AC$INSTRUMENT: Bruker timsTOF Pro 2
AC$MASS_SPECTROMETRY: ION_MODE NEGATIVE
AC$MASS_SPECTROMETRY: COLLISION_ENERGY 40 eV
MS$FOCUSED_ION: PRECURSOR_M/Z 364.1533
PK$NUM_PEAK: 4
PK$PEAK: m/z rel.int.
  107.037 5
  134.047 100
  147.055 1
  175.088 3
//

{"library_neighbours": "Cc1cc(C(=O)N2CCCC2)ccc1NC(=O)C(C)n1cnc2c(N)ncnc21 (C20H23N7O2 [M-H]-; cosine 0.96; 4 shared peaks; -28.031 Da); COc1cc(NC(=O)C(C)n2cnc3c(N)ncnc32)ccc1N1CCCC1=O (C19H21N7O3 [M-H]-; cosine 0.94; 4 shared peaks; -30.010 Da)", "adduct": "[M-H]-", "candidate_formulas": "C12H24ClF4N5O (+0.1 ppm), C18H19N7O2 (+1.5 ppm), C17H23F4NO3 (-2.3 ppm), C11H24FN9S2 (+7.0 ppm); 69 CHNOPSFCl formulas within 10 ppm", "formula": "C18H19N7O2", "diagnostic_ions": "134.047 = deprotonated adenine", "rdbe": "13", "smiles": "CC(C(=O)Nc1ccc2c(c1)CCN(C)C2=O)n1cnc2c(N)ncnc21"}
